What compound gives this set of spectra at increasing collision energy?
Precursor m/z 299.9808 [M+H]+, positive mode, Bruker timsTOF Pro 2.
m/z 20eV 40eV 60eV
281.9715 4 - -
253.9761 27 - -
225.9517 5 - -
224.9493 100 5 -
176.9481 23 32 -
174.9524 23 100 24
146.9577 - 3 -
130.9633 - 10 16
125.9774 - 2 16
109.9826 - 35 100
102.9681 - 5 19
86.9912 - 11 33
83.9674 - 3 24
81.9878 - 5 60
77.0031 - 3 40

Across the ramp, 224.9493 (C6H3F2O3S2+) is the base peak at the low end and 109.9826 (C5H2OS+) at the high end.
1. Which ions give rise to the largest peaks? 253.9761 C7H6F2NO3S2+, 224.9493 C6H3F2O3S2+, 174.9524 C5H3O3S2+, 109.9826 C5H2OS+
2. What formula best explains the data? C8H7F2NO5S2
3. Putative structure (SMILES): c1csc(C(=O)NCC(=O)O)c1S(=O)(=O)C(F)F
